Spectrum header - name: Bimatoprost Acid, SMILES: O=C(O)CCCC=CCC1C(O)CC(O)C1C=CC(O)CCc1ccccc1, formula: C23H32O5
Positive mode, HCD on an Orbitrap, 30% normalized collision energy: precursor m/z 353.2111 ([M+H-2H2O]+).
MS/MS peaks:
- Big peaks, over 30%: 91.0539 [C7H7+] / 105.0696 [C8H9+] / 117.0697 [C9H9+] / 131.0854 [C10H11+]
